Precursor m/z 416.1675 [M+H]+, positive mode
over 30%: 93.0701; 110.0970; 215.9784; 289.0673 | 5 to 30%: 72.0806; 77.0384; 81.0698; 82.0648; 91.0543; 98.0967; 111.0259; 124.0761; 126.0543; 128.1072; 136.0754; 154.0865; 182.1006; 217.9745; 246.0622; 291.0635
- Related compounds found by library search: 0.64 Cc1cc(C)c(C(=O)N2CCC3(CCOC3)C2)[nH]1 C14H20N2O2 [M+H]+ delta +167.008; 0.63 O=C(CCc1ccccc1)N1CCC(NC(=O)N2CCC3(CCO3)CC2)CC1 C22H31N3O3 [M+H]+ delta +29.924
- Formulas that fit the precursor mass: C18H29N3O4S2 (+0.7 ppm), C15H27F6NO3S (-3.3 ppm), C17H24F2N5O3P (+4.2 ppm); 134 CHNOPSFCl formulas within 10 ppm
- Elemental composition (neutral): C18H29N3O4S2
- Give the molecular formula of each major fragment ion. 289.0673 C11H17N2O3S2+, 215.9784 C7H6NO3S2+, 110.0970 C7H12N+, 93.0701 C7H9+, 72.0806 C4H10N+
- Mass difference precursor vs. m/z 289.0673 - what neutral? C7H13NO
- Can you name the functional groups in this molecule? sulfonamide, urea, piperidine, thiophene
- Structure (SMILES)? CCN(CC)S(=O)(=O)c1ccc(CCNC(=O)N2CCC3(CCO3)CC2)s1
- Which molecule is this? N-{2-[5-(diethylsulfamoyl)thiophen-2-yl]ethyl}-1-oxa-7-azaspiro[3.5]nonane-7-carboxamide
- Instrument: Bruker timsTOF Pro 2
- Which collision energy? 40 eV
- CCS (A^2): 189.9
